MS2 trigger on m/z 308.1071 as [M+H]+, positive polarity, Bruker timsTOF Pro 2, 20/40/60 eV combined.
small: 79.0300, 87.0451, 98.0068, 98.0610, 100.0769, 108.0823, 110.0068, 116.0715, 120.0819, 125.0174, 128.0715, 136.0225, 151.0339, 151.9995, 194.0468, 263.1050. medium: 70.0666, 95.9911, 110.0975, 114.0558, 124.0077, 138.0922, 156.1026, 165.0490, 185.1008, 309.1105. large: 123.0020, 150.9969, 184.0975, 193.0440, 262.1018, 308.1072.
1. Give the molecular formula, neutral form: C14H17N3O3S
2. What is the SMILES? O=C(O)C1CCCN1CCCc1nc(-c2cccs2)no1
3. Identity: 1-{3-[3-(thiophen-2-yl)-1,2,4-oxadiazol-5-yl]propyl}pyrrolidine-2-carboxylic acid
